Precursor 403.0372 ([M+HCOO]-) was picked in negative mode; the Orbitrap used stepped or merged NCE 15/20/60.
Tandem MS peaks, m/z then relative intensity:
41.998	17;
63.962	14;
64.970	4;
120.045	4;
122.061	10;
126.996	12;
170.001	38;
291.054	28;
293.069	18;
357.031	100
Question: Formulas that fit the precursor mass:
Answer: C14H15ClN2O5S (-0.1 ppm), C16H6N8OS (+1.3 ppm), C9H18ClF3N2O3S2 (-2.7 ppm); 84 CHNOPSFCl formulas within 5 ppm
Question: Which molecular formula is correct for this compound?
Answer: C14H15ClN2O5S
Question: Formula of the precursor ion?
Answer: C15H16ClN2O7S-
Question: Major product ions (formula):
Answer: 357.031 C14H14ClN2O5S-, 293.069 C14H14ClN2O3-, 291.054 C14H12ClN2O3-, 170.001 C7H5ClNO2-, 126.996 C6H4ClO-, 122.061 C7H8NO-, 63.962 O2S-, 41.998 CNO-
Question: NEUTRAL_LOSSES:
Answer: CH2O2 (formic acid from the adduct) to 357.031
Question: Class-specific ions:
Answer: 41.998 = cyanate
Question: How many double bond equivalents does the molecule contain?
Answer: 8
Question: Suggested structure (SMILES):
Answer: Oc1cc(C(=O)N2CC3(C2)C(C(N)=O)CCS3(=O)=O)ccc1Cl
